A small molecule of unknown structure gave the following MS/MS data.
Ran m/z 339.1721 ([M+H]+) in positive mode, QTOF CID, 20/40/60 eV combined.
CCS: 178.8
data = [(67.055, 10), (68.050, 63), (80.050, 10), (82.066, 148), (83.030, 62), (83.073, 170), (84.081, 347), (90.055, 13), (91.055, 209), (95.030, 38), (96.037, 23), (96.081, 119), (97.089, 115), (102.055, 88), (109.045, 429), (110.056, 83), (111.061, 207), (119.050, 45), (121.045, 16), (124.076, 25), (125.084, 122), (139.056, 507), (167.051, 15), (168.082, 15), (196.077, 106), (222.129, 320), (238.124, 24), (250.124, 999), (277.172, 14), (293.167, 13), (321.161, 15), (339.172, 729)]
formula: C17H23FN2O4
smiles: Cc1ccc(F)c(OCC(=O)N2CCC(N(C)CC(=O)O)CC2)c1
